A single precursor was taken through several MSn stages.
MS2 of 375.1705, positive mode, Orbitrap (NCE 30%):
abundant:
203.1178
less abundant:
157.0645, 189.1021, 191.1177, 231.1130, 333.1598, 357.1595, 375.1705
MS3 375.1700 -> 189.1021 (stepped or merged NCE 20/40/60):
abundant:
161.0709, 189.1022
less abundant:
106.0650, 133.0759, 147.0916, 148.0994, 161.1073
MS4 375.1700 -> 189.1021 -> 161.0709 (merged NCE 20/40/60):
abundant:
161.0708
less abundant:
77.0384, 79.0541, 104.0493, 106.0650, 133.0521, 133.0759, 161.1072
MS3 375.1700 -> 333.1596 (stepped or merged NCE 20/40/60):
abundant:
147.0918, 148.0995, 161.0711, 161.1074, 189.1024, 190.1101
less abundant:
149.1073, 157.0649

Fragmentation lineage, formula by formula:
C23H23N2O3+ -(C12H10O2)-> C11H13N2O+ -(C2H4)-> C9H9N2O+
C23H23N2O3+ -(C2H2O)-> C21H21N2O2+
ADDUCT: [M+H]+
FORMULA: C23H22N2O3
SMILES: CC(=O)N1CCCc2ccc(NC(=O)COc3ccc4ccccc4c3)cc21
